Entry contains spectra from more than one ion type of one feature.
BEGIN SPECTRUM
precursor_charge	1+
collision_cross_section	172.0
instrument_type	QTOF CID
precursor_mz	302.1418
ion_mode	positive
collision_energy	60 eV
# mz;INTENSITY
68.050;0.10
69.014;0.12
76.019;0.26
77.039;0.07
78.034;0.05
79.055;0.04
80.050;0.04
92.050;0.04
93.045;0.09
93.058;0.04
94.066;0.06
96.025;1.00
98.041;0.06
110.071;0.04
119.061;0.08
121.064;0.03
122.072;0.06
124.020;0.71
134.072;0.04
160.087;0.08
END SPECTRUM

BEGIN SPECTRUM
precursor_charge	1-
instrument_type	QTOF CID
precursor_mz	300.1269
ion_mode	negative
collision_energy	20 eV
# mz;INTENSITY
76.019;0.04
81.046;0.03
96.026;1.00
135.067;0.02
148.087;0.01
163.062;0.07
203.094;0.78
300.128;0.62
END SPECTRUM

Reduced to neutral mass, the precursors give 301.1345 from 302.1418 as [M+H]+; 301.1342 from 300.1269 as [M-H]-.
{"formula": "C15H16FN5O", "fragments": "from the [M+H]+ precursor, 160.087 C9H10N3+, 124.020 C6H3FNO+, 119.061 C7H7N2+, 96.025 C5H3FN+, 93.045 C5H5N2+", "smiles": "O=C(NCc1nnc(C2CC2)n1C1CC1)c1ccncc1F", "name": "N-[(4,5-dicyclopropyl-4H-1,2,4-triazol-3-yl)methyl]-3-fluoropyridine-4-carboxamide"}
